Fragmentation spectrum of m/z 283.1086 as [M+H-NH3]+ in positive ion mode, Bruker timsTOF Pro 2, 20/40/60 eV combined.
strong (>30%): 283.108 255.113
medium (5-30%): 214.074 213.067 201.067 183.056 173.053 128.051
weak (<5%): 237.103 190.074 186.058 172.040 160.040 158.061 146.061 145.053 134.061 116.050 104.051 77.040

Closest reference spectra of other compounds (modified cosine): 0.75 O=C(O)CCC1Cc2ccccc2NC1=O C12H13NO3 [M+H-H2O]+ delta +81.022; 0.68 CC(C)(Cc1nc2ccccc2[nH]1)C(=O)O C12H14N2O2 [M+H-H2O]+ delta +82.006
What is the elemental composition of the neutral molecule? C16H17N3O3
Identify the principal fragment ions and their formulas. 255.113 C15H15N2O2+, 237.103 C15H13N2O+, 214.074 C12H10N2O2+, 213.067 C12H9N2O2+, 201.067 C11H9N2O2+, 183.056 C11H7N2O+, 160.040 C9H6NO2+, 145.053 C9H7NO+
Groups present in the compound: amide; benzene ring
Propose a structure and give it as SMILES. Cc1cccc(NC(=O)c2coc(CC3CC3)n2)c1C(N)=O
Name: N-(2-carbamoyl-3-methylphenyl)-2-(cyclopropylmethyl)-1,3-oxazole-4-carboxamide
